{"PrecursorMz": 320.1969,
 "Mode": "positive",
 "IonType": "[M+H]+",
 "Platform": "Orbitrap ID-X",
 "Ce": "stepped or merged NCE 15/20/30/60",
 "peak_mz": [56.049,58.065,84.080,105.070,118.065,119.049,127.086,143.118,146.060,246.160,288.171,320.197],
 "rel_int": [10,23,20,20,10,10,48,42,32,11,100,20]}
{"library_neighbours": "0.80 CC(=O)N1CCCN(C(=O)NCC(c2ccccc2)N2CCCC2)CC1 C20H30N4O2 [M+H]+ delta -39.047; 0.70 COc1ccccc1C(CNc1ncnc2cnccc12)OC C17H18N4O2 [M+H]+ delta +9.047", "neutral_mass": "319.1896", "formula": "C17H25N3O3", "fragments": "288.171 C16H22N3O2+; 146.060 C9H8NO+; 143.118 C7H15N2O+; 127.086 C6H11N2O+; 58.065 C3H8N+", "neutral_losses": "CH4O (methanol) to 288.171", "smiles": "COCc1ccccc1CNC(=O)N1CCCN(C(C)=O)CC1"}
